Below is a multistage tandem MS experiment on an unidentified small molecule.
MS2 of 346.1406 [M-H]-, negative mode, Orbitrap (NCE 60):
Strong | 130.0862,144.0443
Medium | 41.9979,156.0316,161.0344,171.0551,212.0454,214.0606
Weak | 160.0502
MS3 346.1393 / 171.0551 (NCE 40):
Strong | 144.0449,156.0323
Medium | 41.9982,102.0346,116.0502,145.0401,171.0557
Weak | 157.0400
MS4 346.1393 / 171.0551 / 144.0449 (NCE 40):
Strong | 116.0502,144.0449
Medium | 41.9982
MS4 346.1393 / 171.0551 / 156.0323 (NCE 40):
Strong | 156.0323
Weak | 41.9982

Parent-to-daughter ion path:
C17H20N3O5-, minus C7H13NO4 gives C10H7N2O-, minus CHN gives C9H6NO-
C17H20N3O5-, minus C7H13NO4 gives C10H7N2O-, minus CH3 gives C9H4N2O-
Formula: C17H21N3O5
Class: Carboxylic acids and derivatives
Name: EiM07-17663
Smiles: CC(C(=O)NC(C(=O)O)C(C)CC)n1c(=O)[nH]c2ccccc2c1=O
